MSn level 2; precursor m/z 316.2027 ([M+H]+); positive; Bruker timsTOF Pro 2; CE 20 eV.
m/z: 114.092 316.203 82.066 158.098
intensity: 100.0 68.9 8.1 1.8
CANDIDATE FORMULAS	C18H25N3O2 (+2.4 ppm), C8H26FN9OS (-3.4 ppm), C17H30ClNO2 (-3.4 ppm); 18 CHNOPSFCl formulas within 10 ppm
FORMULA	C18H25N3O2
SMILES	COC1CC(C(=O)NCCc2c[nH]c3c(C)cccc23)N(C)C1
